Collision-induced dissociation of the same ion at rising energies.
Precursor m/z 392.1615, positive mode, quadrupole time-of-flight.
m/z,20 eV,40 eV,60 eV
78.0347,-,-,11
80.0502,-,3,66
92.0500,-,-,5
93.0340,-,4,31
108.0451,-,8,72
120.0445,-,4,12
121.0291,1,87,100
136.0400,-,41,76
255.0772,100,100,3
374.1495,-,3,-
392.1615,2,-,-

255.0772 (C14H11N2O3+) rules the low-energy spectrum, and 121.0291 (C7H5O2+) rules the high-energy one.
Question: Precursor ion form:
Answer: [M+H]+
Question: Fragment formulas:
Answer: 255.0772 C14H11N2O3+; 136.0400 C7H6NO2+; 121.0291 C7H5O2+; 120.0445 C7H6NO+; 108.0451 C6H6NO+; 93.0340 C6H5O+; 80.0502 C5H6N+; 78.0347 C5H4N+
Question: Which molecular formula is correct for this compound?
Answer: C22H21N3O4
Question: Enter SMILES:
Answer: c1(NC(=O)c2ccc(NC(=O)c3ccn(C)c(=O)c3)cc2)ccc(OCC)cc1
